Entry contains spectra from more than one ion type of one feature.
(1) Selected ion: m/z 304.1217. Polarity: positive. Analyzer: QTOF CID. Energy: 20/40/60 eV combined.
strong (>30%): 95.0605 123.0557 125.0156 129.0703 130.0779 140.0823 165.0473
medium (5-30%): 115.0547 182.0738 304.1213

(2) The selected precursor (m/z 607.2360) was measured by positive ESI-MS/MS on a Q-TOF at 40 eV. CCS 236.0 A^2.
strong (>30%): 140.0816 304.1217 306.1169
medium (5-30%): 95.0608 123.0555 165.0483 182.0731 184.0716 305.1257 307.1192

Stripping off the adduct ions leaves 303.1144 from 304.1217 as [M+H]+, 303.1144 from 607.2360 as [2M+H]+.
Chemical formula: C16H18ClN3O
Fragment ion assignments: from the [2M+H]+ precursor, 304.1217 C16H19ClN3O+; 182.0731 C10H13ClN+; 165.0483 C10H10Cl+; 140.0816 C6H10N3O+; 123.0555 C6H7N2O+
Which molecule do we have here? N-{[1-(2-chlorophenyl)cyclopropyl]methyl}-2-(5-methyl-1H-pyrazol-3-yl)acetamide
Which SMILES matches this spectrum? C(NC(=O)Cc1cc(C)[nH]n1)C1(c2ccccc2Cl)CC1
